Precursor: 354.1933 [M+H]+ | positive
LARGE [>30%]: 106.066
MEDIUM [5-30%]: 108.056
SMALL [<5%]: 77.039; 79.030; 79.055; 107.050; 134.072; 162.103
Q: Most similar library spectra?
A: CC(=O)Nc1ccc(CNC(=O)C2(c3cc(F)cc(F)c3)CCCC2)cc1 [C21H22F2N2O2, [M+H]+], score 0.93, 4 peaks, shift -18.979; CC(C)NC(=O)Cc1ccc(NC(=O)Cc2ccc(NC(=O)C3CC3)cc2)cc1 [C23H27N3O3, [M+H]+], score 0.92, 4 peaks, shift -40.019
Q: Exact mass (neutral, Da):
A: 353.1852
Q: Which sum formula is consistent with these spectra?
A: C19H23N5O2
Q: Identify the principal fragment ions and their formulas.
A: 108.056 C5H6N3+; 106.066 C7H8N+; 77.039 C6H5+
Q: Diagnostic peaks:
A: 77.039 = phenyl
Q: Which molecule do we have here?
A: N-[(4-acetamidophenyl)methyl]-1-(pyrazin-2-yl)piperidine-4-carboxamide
Q: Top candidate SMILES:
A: CC(=O)Nc1ccc(CNC(=O)C2CCN(c3cnccn3)CC2)cc1
Q: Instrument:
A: Bruker timsTOF Pro 2
Q: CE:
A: 60 eV
Q: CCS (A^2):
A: 175.8
